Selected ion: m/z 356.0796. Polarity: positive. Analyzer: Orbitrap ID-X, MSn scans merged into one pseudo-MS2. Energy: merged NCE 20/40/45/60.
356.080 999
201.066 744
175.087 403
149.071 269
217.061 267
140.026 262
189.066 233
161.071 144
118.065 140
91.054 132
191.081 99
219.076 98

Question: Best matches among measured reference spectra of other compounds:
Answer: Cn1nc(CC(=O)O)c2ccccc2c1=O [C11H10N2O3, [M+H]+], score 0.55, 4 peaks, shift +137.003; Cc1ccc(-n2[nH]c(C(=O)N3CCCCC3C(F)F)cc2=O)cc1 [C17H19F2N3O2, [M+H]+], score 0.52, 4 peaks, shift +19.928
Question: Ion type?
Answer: [M+H]+
Question: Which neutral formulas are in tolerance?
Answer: C18H14ClN3O3 (-0.1 ppm), C14H15FN3O5P (-2.8 ppm), C8H14F5N5O3S (-4.0 ppm); 52 CHNOPSFCl formulas within 5 ppm
Question: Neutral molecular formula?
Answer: C18H14ClN3O3
Question: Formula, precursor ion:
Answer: C18H15ClN3O3+
Question: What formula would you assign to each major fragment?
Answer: 217.061 C11H9N2O3+, 201.066 C11H9N2O2+, 189.066 C10H9N2O2+, 175.087 C10H11N2O+, 161.071 C9H9N2O+, 149.071 C8H9N2O+, 140.026 C7H7ClN+, 118.065 C8H8N+
Question: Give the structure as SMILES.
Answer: O=C1c2oc3nc(C)cc(C)c3c2NC(=O)CN1c1cccc(Cl)c1
